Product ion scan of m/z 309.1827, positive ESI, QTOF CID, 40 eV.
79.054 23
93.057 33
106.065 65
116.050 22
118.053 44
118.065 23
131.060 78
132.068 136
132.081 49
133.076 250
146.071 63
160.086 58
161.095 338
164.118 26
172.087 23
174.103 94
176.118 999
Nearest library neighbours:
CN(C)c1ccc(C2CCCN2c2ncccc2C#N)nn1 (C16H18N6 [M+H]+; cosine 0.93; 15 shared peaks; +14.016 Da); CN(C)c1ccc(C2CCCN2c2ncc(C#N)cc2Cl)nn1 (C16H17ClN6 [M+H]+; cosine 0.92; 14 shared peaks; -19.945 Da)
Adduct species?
[M+H]+
Determine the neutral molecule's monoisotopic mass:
308.1749
Candidate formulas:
C19H23F3 (+0.8 ppm), C17H20N6 (+1.6 ppm), C14H21FN6O (-2.2 ppm), C21H24O2 (-7.2 ppm); 22 CHNOPSFCl formulas within 10 ppm
What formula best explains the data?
C17H20N6
Which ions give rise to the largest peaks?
176.118 C10H14N3+; 174.103 C10H12N3+; 161.095 C9H11N3+; 133.076 C8H9N2+; 132.068 C8H8N2+
Please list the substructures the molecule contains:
nitrile; pyridine; pyrrolidine
SMILES:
Cc1ccnc(N2CCCC2c2ccc(N(C)C)nn2)c1C#N
